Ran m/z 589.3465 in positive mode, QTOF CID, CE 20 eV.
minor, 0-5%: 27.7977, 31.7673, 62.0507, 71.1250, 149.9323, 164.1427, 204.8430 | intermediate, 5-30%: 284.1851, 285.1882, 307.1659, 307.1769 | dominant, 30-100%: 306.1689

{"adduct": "[2M+Na]+", "formula": "C15H25NO4", "smiles": "CC(CN(C(=O)C1C(C)OC(C)C1C)C1CC1)C(=O)O"}
